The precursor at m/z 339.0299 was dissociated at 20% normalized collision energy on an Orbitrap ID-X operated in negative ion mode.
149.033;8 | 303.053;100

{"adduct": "[M+Cl]-", "neutral_mass": "304.0606", "formula": "C11H11F3N4OS", "groups": "amide, pyrazole, thiazole, trifluoromethyl", "smiles": "Cc1cc(C(F)(F)F)nn1CCC(=O)Nc1nccs1"}
